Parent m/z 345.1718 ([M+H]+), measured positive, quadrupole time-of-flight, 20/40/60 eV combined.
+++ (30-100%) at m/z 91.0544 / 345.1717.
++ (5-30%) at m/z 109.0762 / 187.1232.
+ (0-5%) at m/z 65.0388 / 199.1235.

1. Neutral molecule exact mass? 344.1637
2. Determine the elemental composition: C21H20N4O
3. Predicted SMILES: Cc1nn(Cc2ccccc2)c(C)c1CNC(=O)c1cccc(C#N)c1
4. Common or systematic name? N-[(1-benzyl-3,5-dimethyl-1H-pyrazol-4-yl)methyl]-3-cyanobenzamide
